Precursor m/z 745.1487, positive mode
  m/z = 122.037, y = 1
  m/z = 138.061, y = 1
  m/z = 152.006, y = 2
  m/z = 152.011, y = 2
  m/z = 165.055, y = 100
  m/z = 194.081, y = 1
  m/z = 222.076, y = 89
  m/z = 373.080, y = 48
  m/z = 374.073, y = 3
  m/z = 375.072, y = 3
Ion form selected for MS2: [2M+H]+
From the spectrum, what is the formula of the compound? C14H14F2N4O4S
Suggested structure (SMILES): COc1ccc(C(=O)NCC(=O)Nc2nnc(C(F)F)s2)cc1OC
Instrument: Bruker timsTOF Pro 2
Collision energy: stepped 20/40/60 eV
